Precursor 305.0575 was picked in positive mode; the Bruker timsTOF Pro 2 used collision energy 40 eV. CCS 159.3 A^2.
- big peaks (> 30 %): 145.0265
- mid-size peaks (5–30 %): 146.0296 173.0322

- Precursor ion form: [M+H-CH3OH]+
- State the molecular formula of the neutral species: C13H15F3N2O3S
- Putative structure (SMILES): COCCN(CCC#N)S(=O)(=O)c1ccc(C(F)(F)F)cc1
- State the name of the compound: N-(2-cyanoethyl)-N-(2-methoxyethyl)-4-(trifluoromethyl)benzene-1-sulfonamide
